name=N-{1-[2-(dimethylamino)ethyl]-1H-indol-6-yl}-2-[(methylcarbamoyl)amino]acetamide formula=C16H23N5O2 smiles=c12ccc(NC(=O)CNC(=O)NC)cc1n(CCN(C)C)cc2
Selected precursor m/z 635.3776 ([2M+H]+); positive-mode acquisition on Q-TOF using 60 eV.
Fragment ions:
peak_mz | intensity | ion
72.082 | 49 | C4H10N+
87.056 | 7 | C3H7N2O+
115.051 | 16 | C4H7N2O2+
115.054 | 5 | C9H7+
159.094 | 14 | 
204.115 | 4 | 
204.150 | 66 | C12H18N3+
216.113 | 10 | C12H14N3O+
261.173 | 100 | C14H21N4O+
287.150 | 17 | C15H19N4O2+
CCS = 236.8
